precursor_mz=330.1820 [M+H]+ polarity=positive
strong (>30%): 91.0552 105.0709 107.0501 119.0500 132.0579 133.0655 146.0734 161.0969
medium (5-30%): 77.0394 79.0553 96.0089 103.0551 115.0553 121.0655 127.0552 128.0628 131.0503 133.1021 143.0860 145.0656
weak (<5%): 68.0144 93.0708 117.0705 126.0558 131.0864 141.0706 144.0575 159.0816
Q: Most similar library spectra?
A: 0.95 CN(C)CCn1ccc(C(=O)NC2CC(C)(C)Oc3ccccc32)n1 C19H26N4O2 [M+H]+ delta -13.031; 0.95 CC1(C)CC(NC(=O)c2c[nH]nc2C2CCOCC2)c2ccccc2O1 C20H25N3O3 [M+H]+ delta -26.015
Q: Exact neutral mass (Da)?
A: 329.1739
Q: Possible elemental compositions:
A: C18H23N3O3 (+2.4 ppm), C12H24N7O2P (+5.5 ppm), C13H23F4N3O2 (+6.3 ppm), C14H29ClFNO4 (-6.7 ppm), C18H26ClF2N (+7.7 ppm); 36 CHNOPSFCl formulas within 10 ppm
Q: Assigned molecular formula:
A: C18H23N3O3
Q: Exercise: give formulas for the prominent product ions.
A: 146.0734 C8H8N3+; 107.0501 C7H7O+; 91.0552 C7H7+
Q: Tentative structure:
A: CC1(C)CC(NC(=O)c2conc2C(C)(C)N)c2ccccc2O1
Q: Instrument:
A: Bruker timsTOF Pro 2
Q: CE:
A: 60 eV
Q: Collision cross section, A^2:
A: 186.6
